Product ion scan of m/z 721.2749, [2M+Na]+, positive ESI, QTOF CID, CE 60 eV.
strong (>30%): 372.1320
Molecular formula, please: C20H19N3O3
IHD? 13
